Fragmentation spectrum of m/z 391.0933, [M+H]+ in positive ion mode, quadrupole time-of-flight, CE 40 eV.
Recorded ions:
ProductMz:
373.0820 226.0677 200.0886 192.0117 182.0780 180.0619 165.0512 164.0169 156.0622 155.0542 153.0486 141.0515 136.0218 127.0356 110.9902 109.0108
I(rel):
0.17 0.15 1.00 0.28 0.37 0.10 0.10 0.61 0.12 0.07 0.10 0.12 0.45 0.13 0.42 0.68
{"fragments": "200.0886 C10H12F2NO+, 164.0169 C8H6NOS+, 136.0218 C7H6NS+", "formula": "C19H16F2N2O3S", "groups": "amide, benzene ring, morpholine, thiophene, aryl fluoride", "smiles": "O=C(Cc1coc(-c2cccs2)n1)N1CCOC(c2ccc(F)cc2F)C1"}
